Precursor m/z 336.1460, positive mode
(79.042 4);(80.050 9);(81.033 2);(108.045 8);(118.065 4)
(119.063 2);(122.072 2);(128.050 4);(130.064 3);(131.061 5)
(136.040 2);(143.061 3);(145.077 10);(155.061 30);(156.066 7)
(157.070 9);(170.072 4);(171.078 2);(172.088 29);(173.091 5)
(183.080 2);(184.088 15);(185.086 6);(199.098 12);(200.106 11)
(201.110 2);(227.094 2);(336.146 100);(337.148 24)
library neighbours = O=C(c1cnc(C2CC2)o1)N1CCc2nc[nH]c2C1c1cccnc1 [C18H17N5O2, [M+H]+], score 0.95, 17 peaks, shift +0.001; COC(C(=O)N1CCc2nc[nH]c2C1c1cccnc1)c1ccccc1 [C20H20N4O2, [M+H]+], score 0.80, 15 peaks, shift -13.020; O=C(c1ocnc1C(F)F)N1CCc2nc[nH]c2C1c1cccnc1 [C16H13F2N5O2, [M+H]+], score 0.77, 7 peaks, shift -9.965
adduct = [M+H]+
candidate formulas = C10H19ClFN9O (+0.6 ppm), C18H17N5O2 (+1.5 ppm), C12H19F2N5O4 (-5.3 ppm), C11H22FN7S2 (+7.5 ppm); 48 CHNOPSFCl formulas within 10 ppm
formula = C18H17N5O2
smiles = O=C(c1ocnc1C1CC1)N1CCc2nc[nH]c2C1c1cccnc1
instrument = Bruker timsTOF Pro 2
collision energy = stepped 20/40/60 eV
ccs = 184.4
